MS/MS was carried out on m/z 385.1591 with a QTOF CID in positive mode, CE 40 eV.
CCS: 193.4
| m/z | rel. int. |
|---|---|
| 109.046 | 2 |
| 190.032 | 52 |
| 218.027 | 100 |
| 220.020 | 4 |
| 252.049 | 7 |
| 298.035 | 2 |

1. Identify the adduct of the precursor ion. [M+H-H2O]+
2. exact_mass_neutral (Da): 402.1613
3. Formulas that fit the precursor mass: C18H25ClF2N4O2 (-2.5 ppm), C21H26N2O4S (+2.6 ppm), C23H27ClO4 (+6.5 ppm), C17H28ClN4O3P (+9.0 ppm), C9H23F5N8O2S (+9.7 ppm); 134 CHNOPSFCl formulas within 10 ppm
4. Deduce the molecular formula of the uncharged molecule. C21H26N2O4S
5. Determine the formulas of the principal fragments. 252.049 C15H10NOS+; 218.027 C11H8NO2S+; 190.032 C10H8NOS+
6. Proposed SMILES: C1COCC(C2CCCN2C(=O)c2cnc(-c3ccc(OC)cc3)s2)C1(C)O
